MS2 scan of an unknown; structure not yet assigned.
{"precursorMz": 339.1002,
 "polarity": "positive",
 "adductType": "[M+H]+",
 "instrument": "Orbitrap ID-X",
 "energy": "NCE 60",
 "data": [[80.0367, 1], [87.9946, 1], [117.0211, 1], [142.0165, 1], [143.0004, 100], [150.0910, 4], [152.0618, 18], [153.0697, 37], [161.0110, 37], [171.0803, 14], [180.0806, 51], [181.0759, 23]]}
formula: C18H15ClN4O
rdbe: 13
groups: amide, benzene ring, pyrazole, aryl chloride
smiles: Cn1cc(Cl)c(C(=O)NN=Cc2ccc3c4c(cccc24)CC3)n1
